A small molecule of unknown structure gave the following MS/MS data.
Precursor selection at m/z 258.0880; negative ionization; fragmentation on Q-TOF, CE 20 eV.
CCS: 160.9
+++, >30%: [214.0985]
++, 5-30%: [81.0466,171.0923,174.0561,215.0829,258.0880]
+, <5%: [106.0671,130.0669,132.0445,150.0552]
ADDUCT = [M-H]-
NEUTRAL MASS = 259.0957
NEUTRAL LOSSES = CO2 (carbon dioxide) to 214.0985
FORMULA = C13H13N3O3
SMILES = c1(C)cc(NC(=O)c2cc(C)[nH]n2)ccc1C(=O)O
NAME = 2-methyl-4-(5-methyl-1H-pyrazole-3-amido)benzoic acid
